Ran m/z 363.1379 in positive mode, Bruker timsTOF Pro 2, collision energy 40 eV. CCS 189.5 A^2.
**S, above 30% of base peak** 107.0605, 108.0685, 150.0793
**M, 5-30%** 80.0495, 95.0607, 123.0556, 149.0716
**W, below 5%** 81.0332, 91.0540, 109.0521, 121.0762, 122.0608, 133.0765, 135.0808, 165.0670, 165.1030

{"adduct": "[M+H]+", "formula": "C18H22N2O4S", "smiles": "COc1ccc(C(C)C)cc1S(=O)(=O)Nc1ccc(NC(C)=O)cc1"}
